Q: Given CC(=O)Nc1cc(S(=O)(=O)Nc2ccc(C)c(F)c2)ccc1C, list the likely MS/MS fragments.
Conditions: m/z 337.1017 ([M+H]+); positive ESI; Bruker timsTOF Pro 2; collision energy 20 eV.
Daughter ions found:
125.0639 999
148.0761 339 C9H10NO+
124.0562 187 C7H7FN+
337.1018 140 C16H18FN2O3S+
212.0372 131 C9H10NO3S+
273.1397 116
188.0185 75 C7H7FNO2S+
140.0510 62
